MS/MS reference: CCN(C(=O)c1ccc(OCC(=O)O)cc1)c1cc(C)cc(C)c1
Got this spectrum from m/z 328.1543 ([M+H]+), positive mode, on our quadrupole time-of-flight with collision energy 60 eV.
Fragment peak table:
**below 5%** 65.039 [C5H5+] / 77.039 [C6H5+] / 81.034 / 92.026 [C6H4O+] / 105.071 [C8H9+] / 109.029 / 120.082 [C8H10N+]
**5-30%** 93.034 [C6H5O+] / 120.045 / 179.035 [C9H7O4+]
**above 30% of base peak** 121.029 [C7H5O2+]
CCS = 180.6
